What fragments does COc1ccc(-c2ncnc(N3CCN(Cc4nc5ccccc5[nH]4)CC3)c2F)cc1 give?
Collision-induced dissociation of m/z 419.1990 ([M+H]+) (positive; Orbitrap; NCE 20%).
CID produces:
strong (>30%): 419.1989
medium (5-30%): 289.1460 301.1458
weak (<5%): 131.0597 246.1037
